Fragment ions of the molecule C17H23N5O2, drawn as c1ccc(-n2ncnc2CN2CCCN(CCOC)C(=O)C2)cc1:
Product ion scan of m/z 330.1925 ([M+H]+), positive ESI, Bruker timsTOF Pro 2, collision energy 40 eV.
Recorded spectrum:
# MZ	height	Annotation
215.1296	8	C12H15N4+
201.1142	20	C11H13N4+
158.0722	61	C9H8N3+
157.1343	50	C8H17N2O+
128.1077	4	C7H14NO+
114.0921	100	C6H12NO+
102.0921	56	C5H12NO+
100.0764	7	C5H10NO+
86.0610	6	C4H8NO+
84.0814	8	C5H10N+
82.0658	6	C5H8N+
70.0661	9	C4H8N+
CCS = 174.7
